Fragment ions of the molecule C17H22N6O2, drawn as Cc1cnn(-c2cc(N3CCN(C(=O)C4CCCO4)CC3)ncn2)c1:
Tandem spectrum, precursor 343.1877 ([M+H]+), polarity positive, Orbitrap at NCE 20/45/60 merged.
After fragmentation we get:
peak_mz, Height, label
343.1877, 100.0, C17H23N6O2+
71.0487, 16.5, C4H7O+
245.1510, 9.4, C12H17N6+
202.1087, 6.5, C10H12N5+
